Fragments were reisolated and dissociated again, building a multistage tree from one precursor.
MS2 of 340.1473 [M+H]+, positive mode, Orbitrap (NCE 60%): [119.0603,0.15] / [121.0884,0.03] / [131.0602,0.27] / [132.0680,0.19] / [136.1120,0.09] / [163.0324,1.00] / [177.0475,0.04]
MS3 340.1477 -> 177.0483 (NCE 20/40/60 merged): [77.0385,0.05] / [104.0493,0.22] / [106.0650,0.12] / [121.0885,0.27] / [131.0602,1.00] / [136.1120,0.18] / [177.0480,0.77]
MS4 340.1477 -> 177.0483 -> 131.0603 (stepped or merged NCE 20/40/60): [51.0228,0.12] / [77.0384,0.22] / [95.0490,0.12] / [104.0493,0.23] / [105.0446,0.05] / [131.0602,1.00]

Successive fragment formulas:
C19H22N3OS+ -(C10H13NO)-> C9H9N2S+ -(CH2S)-> C8H7N2+
Q: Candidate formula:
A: C19H21N3OS
Q: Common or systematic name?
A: 2-[(1H-benzimidazol-2-ylmethyl)sulfanyl]-N-mesitylacetamide
Q: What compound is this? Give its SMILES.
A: c1(C)cc(C)cc(C)c1NC(=O)CSCc1nc2ccccc2[nH]1
